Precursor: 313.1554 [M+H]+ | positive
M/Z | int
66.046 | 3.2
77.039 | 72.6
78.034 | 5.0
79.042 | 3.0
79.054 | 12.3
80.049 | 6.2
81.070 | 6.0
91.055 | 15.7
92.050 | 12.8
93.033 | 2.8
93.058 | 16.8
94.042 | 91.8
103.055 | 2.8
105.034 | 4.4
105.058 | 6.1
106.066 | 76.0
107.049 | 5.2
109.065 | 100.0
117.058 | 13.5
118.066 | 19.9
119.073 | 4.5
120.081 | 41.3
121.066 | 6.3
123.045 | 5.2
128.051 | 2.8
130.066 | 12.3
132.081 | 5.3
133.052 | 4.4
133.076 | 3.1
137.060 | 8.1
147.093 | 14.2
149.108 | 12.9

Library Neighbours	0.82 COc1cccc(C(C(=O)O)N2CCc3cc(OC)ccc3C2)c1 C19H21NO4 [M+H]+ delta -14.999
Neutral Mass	312.1474
Candidate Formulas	C10H22ClFN6O2 (+1.4 ppm), C18H20N2O3 (+2.3 ppm), C16H22F2N2S (+3.0 ppm), C10H24N4O5S (+4.4 ppm); 36 CHNOPSFCl formulas within 10 ppm
Formula	C18H20N2O3
Fragments	109.065 C7H9O+; 106.066 C7H8N+; 94.042 C6H6O+
Diagnostic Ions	91.055 = benzyl/tropylium, 77.039 = phenyl
Smiles	COc1cccc(C(C(=O)O)N2CCC(c3cccnc3)C2)c1
Name	2-(3-methoxyphenyl)-2-[3-(pyridin-3-yl)pyrrolidin-1-yl]acetic acid
Instrument	Bruker timsTOF Pro 2
Collision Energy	60 eV
Ccs	177.1
